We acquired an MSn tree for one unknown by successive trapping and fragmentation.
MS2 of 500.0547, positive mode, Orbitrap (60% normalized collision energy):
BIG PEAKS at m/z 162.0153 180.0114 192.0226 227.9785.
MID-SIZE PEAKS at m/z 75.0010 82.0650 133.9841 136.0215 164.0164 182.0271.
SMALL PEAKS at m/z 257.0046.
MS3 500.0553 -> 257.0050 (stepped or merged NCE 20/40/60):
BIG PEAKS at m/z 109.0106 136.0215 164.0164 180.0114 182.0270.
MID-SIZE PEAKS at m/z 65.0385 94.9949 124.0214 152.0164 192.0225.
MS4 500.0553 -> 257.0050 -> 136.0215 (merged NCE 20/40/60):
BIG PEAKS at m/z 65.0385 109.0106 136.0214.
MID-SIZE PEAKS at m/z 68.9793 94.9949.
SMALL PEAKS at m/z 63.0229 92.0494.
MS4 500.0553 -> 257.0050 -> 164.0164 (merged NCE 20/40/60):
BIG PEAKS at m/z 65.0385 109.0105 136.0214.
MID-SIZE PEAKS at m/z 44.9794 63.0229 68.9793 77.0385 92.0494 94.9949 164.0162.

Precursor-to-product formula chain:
C18H22N5O4S4+ -(C9H13N3OS2)-> C9H9N2O3S2+ -(C2H3NO3S)-> C7H6NS+
C18H22N5O4S4+ -(C9H13N3OS2)-> C9H9N2O3S2+ -(CH3NO2S)-> C8H6NOS+
ADDUCT: [M+H]+
FORMULA: C18H21N5O4S4
SMILES: CCSc1nnc(NC(=O)C2CCN(S(=O)(=O)c3ccc4c(c3)sc(=O)n4C)CC2)s1
